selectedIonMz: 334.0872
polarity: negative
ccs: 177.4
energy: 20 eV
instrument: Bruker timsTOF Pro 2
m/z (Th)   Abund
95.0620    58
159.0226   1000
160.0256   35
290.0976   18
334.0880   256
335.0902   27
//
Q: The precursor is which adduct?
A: [M-H]-
Q: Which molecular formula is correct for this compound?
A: C15H17N3O4S
Q: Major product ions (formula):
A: 159.0226 C5H7N2O2S-, 95.0620 C5H7N2-
Q: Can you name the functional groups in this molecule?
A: carboxylic acid; sulfonamide; benzene ring; pyrazole
Q: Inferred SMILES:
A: O=C(O)C1Cc2ccccc2CN1S(=O)(=O)c1cn(C)nc1C
